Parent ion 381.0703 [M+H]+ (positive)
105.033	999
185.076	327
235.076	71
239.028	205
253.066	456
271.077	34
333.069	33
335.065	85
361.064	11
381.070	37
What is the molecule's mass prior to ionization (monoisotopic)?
380.0631
Deduce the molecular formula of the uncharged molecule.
C20H13FN2O3S
Give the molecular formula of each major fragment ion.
335.065 C19H12FN2OS+; 253.066 C16H10FO2+; 239.028 C13H7N2OS+
Rings/DBs:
15
Can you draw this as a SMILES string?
O=C1C(=O)N(c2nccs2)C(c2ccccc2F)C1=C(O)c1ccccc1
Instrument:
Orbitrap ID-X
Which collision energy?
NCE 30%
